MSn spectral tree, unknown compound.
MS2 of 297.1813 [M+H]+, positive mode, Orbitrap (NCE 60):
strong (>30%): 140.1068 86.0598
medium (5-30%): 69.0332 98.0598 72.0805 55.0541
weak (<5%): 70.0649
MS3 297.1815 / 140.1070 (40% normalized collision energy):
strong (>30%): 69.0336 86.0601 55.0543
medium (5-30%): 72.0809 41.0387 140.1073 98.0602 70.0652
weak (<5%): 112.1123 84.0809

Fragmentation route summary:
C15H25N2O4+, minus C7H11NO3 gives C8H14NO+
MolecularFormula: C15H24N2O4. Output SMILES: CC(C)C(C(=O)N1CC2COCC(C1)O2)N1CCCC1=O.
